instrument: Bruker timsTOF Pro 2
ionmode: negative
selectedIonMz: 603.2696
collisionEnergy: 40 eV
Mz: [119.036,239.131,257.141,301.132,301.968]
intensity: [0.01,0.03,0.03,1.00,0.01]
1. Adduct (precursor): [2M-H]-
2. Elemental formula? C15H18N4O3
3. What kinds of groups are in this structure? carboxylic acid; nitrile; piperidine; pyrimidine
4. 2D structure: N#Cc1cncnc1N1CCC(C2CCC(C(=O)O)O2)CC1
